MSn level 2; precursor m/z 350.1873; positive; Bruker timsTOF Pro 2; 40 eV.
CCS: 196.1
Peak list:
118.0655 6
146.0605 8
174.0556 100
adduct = [M+H]+
formula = C21H23N3O2
smiles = Cc1cccc(N2CCN(C(=O)c3ccc4c(c3)CCC(=O)N4)CC2)c1
